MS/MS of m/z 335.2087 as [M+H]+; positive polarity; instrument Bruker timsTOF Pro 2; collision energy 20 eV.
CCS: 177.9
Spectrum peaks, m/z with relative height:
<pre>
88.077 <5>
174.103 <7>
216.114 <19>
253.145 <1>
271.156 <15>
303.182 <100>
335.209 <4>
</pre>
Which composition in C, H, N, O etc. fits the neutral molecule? C17H26N4O3
SMILES: COC(OC)C(C)NC(=O)CCc1c(C)nc2cc(C)nn2c1C
Name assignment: N-(1,1-dimethoxypropan-2-yl)-3-{2,5,7-trimethylpyrazolo[1,5-a]pyrimidin-6-yl}propanamide
